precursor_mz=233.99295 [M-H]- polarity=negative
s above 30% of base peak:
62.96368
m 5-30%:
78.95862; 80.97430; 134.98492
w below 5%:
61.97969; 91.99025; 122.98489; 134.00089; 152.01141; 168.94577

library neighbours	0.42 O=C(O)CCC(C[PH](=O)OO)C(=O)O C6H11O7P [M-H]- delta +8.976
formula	C3H11NO7P2
fragments	152.01141 C3H7NO4P-; 134.98492 C3H4O4P-; 134.00089 C3H5NO3P-; 80.97430 H2O3P-; 78.95862 O3P-; 62.96368 O2P-
rdbe	0
groups	alcohol, primary amine
smiles	NCCC(O)(P(=O)(O)O)P(=O)(O)O
name	Pamidronic acid
instrument	Orbitrap ID-X
collision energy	NCE 60
